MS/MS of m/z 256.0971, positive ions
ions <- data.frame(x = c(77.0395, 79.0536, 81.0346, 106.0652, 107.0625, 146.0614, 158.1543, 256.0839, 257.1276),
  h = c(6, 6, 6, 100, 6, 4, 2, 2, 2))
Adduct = [M+H-NH3]+
Candidate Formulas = C15H16N2O3 (+1.0 ppm), C7H20N4O5S (+3.4 ppm), C8H21FN4OS2 (+8.4 ppm), C9H21ClN2O5 (+9.1 ppm); 28 CHNOPSFCl formulas within 10 ppm
Formula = C15H16N2O3
Diagnostic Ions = 77.0395 = phenyl
Groups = amide, benzene ring, furan
Smiles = NC(=O)C(NC(=O)CCc1ccco1)c1ccccc1
Instrument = Bruker timsTOF Pro 2
Collision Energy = 20 eV
Ccs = 158.0
